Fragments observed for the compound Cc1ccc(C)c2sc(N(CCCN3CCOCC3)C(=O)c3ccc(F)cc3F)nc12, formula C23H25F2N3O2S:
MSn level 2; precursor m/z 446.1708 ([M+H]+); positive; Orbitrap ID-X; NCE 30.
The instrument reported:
100.0755:6 126.0911:6 128.1068:56 141.0146:27 245.0189:22 359.1021:100 446.1704:37
